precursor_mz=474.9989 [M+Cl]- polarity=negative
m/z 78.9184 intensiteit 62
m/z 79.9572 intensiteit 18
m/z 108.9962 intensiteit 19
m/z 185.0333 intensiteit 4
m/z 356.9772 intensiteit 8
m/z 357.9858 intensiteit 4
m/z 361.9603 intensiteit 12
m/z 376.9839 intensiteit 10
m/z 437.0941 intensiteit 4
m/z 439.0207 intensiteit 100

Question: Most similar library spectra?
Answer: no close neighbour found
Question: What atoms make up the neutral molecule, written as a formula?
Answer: C17H15BrF2N4O3
Question: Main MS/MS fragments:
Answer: 439.0207 C17H14BrF2N4O3-, 78.9184 Br-
Question: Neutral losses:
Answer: ClH (hydrogen chloride) to 439.0207
Question: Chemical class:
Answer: Benzoic acids and derivatives
Question: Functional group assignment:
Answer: amide, alcohol, aniline nitrogen, benzene ring, imidazole, aryl fluoride, aryl bromide
Question: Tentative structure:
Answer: Cn1cnc2c(F)c(Nc3ccc(Br)cc3F)c(C(=O)NOCCO)cc21
Question: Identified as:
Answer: Binimetinib
Question: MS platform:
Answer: Orbitrap ID-X, MSn scans merged into one pseudo-MS2
Question: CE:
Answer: merged NCE 15/20/40/60
